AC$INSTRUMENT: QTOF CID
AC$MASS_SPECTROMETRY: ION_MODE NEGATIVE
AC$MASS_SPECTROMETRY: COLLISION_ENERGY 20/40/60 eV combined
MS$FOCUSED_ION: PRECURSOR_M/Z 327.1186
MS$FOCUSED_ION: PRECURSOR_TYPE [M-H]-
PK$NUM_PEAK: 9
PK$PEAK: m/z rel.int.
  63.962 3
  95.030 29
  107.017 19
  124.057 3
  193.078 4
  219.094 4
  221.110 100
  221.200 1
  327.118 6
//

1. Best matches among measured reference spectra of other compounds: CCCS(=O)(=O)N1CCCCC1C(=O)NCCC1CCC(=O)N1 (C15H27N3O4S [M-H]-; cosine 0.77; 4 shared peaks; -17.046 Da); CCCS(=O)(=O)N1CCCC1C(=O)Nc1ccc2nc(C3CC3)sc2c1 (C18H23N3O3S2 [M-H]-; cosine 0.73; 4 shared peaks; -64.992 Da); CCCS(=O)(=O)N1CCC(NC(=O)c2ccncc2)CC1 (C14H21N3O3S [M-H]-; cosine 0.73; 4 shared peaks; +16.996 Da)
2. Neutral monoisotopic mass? 328.1257
3. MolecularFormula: C15H21FN2O3S
4. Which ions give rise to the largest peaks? 221.110 C12H14FN2O-, 107.017 C3H7O2S-, 95.030 C6H4F-
5. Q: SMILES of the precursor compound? CCCS(=O)(=O)N1CCCC1C(=O)NCc1ccc(F)cc1
